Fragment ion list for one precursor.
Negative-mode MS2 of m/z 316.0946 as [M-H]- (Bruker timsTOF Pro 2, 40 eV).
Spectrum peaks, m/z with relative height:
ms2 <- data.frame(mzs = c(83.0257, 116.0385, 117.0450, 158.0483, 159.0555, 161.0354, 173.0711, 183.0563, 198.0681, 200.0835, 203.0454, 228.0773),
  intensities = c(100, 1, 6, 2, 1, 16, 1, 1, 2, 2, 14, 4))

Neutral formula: C15H15N3O5. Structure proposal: Cc1nc(-c2cccc(C(=O)N3CCOCC3C(=O)O)c2)no1.
